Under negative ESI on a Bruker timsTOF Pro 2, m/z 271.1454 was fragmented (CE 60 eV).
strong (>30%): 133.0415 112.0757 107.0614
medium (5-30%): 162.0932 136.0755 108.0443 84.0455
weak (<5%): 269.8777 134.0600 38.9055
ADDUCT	[M-H]-
FORMULA	C16H20N2O2
FRAGMENTS	134.0600 C8H8NO-, 133.0415 C7H5N2O-, 112.0757 C6H10NO-, 107.0614 C6H7N2-, 84.0455 C4H6NO-
RDBE	8
GROUPS	amide, benzene ring
SMILES	O=C(Nc1cccc(NC(=O)C2CC2)c1)C1CCCC1
